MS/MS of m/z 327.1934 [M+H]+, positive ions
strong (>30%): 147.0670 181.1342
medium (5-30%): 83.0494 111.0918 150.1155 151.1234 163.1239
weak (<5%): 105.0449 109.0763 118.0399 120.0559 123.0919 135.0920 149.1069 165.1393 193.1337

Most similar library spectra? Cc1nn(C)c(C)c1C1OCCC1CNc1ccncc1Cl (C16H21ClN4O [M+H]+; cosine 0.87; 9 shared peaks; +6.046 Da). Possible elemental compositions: C17H22N6O (+1.9 ppm), C16H32ClFOS (+4.5 ppm), C16H26N2O5 (+6.0 ppm), C12H28FN4O3P (-6.7 ppm), C11H27ClN6O3 (+8.6 ppm); 33 CHNOPSFCl formulas within 10 ppm. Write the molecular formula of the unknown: C17H22N6O. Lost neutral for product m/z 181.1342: C7H6N4. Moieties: nitrile; pyrazole; pyrimidine. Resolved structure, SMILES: Cc1cc(C#N)nc(NCC2CCOC2c2c(C)nn(C)c2C)n1. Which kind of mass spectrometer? Bruker timsTOF Pro 2. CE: 40 eV. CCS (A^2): 173.7.
